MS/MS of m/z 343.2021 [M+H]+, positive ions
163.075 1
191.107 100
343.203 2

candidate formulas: C12H28ClFN6O2 (+0.6 ppm), C20H26N2O3 (+1.4 ppm), C12H30N4O5S (+3.3 ppm), C14H31ClN2O5 (+7.8 ppm), C15H32F2N2S2 (-7.8 ppm); 39 CHNOPSFCl formulas within 10 ppm
formula: C20H26N2O3
fragments: 191.107 C12H15O2+
groups: secondary amine, benzene ring
smiles: c1(OCC)cc(CNCc2noc3c2CCCC3)c2c(c1)CC(C)O2
instrument: Bruker timsTOF Pro 2
collision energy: 20 eV
ccs: 191.6
